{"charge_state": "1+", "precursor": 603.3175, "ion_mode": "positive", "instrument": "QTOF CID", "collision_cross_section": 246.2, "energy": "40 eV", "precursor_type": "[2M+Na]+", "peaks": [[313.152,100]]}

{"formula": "C16H22N2O3", "fragments": "313.152 C16H22N2NaO3+"}
